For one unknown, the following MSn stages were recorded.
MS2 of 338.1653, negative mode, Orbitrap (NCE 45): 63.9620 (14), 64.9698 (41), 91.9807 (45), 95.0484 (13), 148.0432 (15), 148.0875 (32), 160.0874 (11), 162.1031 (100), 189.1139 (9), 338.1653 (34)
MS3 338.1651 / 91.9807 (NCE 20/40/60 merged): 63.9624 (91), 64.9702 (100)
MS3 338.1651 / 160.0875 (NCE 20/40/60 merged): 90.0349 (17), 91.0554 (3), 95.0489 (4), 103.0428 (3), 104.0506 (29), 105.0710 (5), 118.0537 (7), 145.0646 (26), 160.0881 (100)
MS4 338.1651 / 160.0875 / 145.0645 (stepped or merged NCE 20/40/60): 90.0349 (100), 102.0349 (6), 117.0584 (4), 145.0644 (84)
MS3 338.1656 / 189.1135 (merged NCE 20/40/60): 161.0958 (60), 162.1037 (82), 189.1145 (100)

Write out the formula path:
C15H24N5O2S-, minus C14H22N4 gives CH2NO2S-
C15H24N5O2S-, minus C6H14N2O2S gives C9H10N3-, minus CH3 gives C8H7N3-
C15H24N5O2S-, minus C5H11NO2S gives C10H13N4-
{"adduct": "[M-H]-", "formula": "C15H25N5O2S", "smiles": "Cc1nc(C2CN(S(=O)(=O)N3CCCCC3)CC2C2CC2)n[nH]1"}
